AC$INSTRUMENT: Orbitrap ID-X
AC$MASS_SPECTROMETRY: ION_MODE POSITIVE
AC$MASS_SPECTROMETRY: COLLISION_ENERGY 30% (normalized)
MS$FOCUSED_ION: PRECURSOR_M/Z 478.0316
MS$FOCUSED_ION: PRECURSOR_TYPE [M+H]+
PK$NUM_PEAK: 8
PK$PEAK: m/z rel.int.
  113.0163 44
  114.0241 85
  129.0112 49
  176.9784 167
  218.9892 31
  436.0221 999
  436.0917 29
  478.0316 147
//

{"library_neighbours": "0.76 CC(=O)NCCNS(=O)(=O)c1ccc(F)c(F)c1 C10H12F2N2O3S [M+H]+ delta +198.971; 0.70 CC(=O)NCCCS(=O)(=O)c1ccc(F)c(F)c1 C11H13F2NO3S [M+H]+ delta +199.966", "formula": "C15H13F6N3O4S2", "fragments": "436.0221 C13H12F6N3O3S2+; 176.9784 C4H5N2O2S2+; 113.0163 C4H5N2S+", "rdbe": "8", "class": "Benzenoids > Benzene and substituted derivatives > Sulfanilides", "smiles": "CC(=O)Nc1nc(C)c(S(=O)(=O)Nc2ccc(C(O)(C(F)(F)F)C(F)(F)F)cc2)s1"}
